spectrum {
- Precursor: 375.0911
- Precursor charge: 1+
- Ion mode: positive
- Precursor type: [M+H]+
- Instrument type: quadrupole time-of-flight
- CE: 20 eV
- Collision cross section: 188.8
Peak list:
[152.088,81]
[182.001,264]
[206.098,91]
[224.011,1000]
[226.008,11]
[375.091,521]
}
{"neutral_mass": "374.0833", "candidate_formulas": "C19H16ClFN2O3 (+1.3 ppm), C13H17ClFN6O2P (+4.0 ppm), C16H14N4O7 (-6.5 ppm), C19H15FO7 (+9.7 ppm); 156 CHNOPSFCl formulas within 10 ppm", "formula": "C19H16ClFN2O3", "precursor_ion": "C19H17ClFN2O3+", "fragments": "224.011 C10H7ClNO3+; 206.098 C12H13FNO+; 152.088 C9H11FN+", "smiles": "O=C(CCn1c(=O)oc2cc(Cl)ccc21)N1CCc2cc(F)ccc2C1"}
